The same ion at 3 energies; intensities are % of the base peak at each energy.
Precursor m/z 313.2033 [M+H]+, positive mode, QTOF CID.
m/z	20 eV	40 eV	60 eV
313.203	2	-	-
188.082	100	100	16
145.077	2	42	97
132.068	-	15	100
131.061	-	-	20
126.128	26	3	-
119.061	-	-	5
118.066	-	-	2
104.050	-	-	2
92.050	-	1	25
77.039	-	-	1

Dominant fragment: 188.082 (C10H10N3O+) at low energy, 132.068 (C8H8N2+) at high energy.
1. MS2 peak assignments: 188.082 C10H10N3O+; 145.077 C9H9N2+; 132.068 C8H8N2+; 131.061 C8H7N2+; 126.128 C8H16N+; 92.050 C6H6N+
2. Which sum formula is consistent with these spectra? C18H24N4O
3. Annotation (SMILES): O=C(NCCc1nc2ccccc2[nH]1)N(CC1CC1)CC1CC1
